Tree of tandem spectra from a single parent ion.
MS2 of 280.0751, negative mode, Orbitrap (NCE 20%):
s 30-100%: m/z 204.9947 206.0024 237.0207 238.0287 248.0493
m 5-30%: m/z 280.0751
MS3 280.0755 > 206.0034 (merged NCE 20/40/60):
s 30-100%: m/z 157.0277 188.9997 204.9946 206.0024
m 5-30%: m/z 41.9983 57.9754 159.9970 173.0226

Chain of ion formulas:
C12H14N3O3S- -(C4H10O)-> C8H4N3O2S-
1. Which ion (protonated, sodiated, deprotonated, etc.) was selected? [M-H]-
2. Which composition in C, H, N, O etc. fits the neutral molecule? C12H15N3O3S
3. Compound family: Organoheterocyclic compounds > Benzimidazoles
4. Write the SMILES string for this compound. CCC[S+]([O-])c1ccc2nc(NC(=O)OC)[nH]c2c1
5. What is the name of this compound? Ricobendazole
6. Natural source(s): Penicillium solitum
